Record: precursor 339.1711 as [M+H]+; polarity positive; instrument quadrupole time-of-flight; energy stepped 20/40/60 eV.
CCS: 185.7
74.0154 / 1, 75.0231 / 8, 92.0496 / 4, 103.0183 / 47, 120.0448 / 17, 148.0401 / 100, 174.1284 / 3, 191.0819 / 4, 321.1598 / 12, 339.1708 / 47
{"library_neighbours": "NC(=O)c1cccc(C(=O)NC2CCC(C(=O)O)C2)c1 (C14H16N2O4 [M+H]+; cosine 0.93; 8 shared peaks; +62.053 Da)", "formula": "C20H22N2O3", "neutral_losses": "H2O (water) to 321.1598", "smiles": "NC(=O)c1ccc(C(=O)N2CCC(c3ccccc3)C(CO)C2)cc1"}
